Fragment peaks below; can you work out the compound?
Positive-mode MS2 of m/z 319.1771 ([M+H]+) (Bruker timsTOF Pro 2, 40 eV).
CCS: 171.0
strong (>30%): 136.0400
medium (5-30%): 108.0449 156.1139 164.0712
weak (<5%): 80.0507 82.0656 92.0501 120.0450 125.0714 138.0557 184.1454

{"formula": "C16H22N4O3", "smiles": "CCOc1nc(C)ccc1C(=O)N1CCC2C(C1)NC(=O)N2C"}
